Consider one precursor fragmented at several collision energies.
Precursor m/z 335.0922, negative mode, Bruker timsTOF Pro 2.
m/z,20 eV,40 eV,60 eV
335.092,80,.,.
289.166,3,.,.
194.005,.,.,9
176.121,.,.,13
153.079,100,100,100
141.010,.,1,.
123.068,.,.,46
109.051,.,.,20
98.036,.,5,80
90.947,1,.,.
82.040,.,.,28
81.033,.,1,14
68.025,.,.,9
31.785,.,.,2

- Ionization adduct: [M-H]-
- Which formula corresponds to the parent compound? C15H17ClN4O3
- Which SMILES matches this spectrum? COc1cc(CC(=O)NC2CCOC2c2ncn[nH]2)ccc1Cl
- Substance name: 2-(4-chloro-3-methoxyphenyl)-N-[(2R,3S)-2-(1H-1,2,4-triazol-5-yl)oxolan-3-yl]acetamide
